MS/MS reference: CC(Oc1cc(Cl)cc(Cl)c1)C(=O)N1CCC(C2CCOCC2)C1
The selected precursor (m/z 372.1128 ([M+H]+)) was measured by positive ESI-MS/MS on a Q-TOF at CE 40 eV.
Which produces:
strong (>30%): 126.0915 182.1544
medium (5-30%): 156.1387 154.1230 188.9869 168.1383 86.0598 210.1492
weak (<5%): 182.1177 125.0154 110.0967 211.1563 166.1230 154.0181 95.0861
